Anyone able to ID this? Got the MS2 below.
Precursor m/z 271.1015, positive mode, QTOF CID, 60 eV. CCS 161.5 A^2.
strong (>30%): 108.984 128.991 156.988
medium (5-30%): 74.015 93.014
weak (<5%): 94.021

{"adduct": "[M+H]+", "formula": "C13H16ClFN2O", "name": "1-(2-chloro-6-fluorobenzoyl)-3,5-dimethylpiperazine", "smiles": "CC1CN(C(=O)c2c(F)cccc2Cl)CC(C)N1"}
